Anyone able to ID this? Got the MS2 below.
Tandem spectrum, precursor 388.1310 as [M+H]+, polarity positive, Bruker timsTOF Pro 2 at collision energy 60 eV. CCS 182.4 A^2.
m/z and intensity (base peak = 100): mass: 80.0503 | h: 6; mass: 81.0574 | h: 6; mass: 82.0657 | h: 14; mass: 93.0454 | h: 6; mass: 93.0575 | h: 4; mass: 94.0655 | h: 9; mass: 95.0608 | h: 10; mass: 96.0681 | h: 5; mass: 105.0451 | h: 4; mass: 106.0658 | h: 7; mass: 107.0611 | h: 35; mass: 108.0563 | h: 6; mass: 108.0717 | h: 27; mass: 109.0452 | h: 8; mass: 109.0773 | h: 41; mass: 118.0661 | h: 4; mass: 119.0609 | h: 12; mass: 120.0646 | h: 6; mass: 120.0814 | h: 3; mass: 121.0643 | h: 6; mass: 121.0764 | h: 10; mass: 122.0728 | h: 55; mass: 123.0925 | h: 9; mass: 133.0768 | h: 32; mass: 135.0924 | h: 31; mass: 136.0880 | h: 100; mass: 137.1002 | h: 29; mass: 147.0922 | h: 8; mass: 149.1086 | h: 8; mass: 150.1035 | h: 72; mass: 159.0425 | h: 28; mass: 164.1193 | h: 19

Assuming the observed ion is [M+H]+, M is 388.1310 - 1.0073 = 387.1237 Da.
Accurate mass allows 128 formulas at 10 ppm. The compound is C17H20F3N3O2S (+2.3 ppm, 8 rings plus double bonds).
Main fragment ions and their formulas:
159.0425 C8H6F3+, loss of C9H15N3O2S
121.0764 C7H9N2+, loss of C10H12F3NO2S
119.0609 C7H7N2+, loss of C10H14F3NO2S
95.0608 C5H7N2+, loss of C12H14F3NO2S
82.0657 C5H8N+, loss of C12H13F3N2O2S
Assign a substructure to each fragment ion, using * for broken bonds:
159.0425 *Cc1ccccc1C(F)(F)F
119.0609 *C1CCCc2c1cnn2*
95.0608 *Cc1c(*)cnn1C
Correct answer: CN(C1CCCc2c1cnn2C)S(=O)(=O)Cc1ccccc1C(F)(F)F with formula C17H20F3N3O2S
